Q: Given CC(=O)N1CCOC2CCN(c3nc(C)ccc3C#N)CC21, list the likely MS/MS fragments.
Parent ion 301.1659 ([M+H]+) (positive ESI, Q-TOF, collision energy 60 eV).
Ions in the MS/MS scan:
```text
90.035 [41]
92.050 [30]
117.046 [100]
119.061 [46]
146.072 [79]
158.074 [24]
170.075 [21]
182.079 [30]
183.082 [28]
196.088 [22]
197.096 [35]
198.103 [41]
```
CCS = 165.5
